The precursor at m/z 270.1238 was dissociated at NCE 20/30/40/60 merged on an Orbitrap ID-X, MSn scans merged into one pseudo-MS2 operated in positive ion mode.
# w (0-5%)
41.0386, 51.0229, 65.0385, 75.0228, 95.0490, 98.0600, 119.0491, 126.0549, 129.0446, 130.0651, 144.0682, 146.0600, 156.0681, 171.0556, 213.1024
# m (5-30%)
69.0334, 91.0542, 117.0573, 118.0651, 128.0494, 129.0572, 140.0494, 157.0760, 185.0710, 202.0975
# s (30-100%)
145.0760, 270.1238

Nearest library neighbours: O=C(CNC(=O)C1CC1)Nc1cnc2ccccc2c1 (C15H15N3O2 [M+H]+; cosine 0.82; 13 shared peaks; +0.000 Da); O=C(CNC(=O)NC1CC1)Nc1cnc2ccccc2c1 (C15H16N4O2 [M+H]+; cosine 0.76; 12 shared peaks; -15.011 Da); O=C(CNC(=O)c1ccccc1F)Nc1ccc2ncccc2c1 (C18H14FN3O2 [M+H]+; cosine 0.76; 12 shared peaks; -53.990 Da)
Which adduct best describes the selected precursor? [M+H]+
Which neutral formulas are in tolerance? C15H15N3O2 (+0.4 ppm), C8H15N9S (-2.2 ppm), C7H19N5O4S (+2.8 ppm), C10H16ClN7 (+3.5 ppm); 9 CHNOPSFCl formulas within 5 ppm
Give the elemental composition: C15H15N3O2
Putative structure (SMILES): O=C(CNC(=O)C1CC1)Nc1cccc2ncccc12
